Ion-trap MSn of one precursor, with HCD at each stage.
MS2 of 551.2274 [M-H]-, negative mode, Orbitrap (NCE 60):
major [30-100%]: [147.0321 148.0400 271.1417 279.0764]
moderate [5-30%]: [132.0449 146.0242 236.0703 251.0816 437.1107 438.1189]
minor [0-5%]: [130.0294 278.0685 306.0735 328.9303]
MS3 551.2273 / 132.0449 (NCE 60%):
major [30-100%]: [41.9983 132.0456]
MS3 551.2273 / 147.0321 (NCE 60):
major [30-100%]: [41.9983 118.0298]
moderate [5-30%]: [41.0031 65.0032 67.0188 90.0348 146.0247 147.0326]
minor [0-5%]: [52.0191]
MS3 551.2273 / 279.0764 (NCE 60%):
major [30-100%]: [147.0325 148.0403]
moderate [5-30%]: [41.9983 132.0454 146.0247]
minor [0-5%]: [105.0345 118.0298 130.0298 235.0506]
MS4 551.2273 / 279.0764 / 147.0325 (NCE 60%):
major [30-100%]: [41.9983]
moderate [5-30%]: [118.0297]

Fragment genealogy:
C30H30F3N4O3-, minus C22H24F3N3O2 gives C8H6NO-
C30H30F3N4O3-, minus C14H19F3N2 gives C16H11N2O3-, minus C8H6NO gives C8H5NO2-
formula: C30H31F3N4O3
class: Benzenoids > Benzene and substituted derivatives > Anilides
smiles: CCN1CCN(Cc2ccc(C(=O)Nc3ccc(C)c(Oc4ccc5c(c4)CC(=O)N5)c3)cc2C(F)(F)F)CC1
name: DDR1-IN-1
